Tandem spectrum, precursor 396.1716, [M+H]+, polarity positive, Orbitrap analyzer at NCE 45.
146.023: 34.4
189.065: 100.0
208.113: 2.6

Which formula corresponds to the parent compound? C22H22FN3O3. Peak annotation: 189.065 C10H9N2O2+; 146.023 C8H4NO2+. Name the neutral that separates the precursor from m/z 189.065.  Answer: C12H14FNO. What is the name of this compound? Ketanserin. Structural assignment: O=C(c1ccc(F)cc1)C1CCN(CCn2c(=O)[nH]c3ccccc3c2=O)CC1.
